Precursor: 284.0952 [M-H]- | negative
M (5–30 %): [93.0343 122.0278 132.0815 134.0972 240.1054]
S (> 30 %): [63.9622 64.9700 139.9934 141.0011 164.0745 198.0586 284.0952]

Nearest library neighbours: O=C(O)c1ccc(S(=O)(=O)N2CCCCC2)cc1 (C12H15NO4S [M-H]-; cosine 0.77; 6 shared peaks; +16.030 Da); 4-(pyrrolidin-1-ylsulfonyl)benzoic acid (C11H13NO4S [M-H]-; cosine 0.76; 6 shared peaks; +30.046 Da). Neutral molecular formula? C13H19NO4S. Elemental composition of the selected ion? C13H18NO4S-. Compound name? probenecid. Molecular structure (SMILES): CCCN(CCC)S(=O)(=O)c1ccc(C(=O)O)cc1. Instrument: Orbitrap ID-X, MSn scans merged into one pseudo-MS2. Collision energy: merged NCE 20/30/40/60.
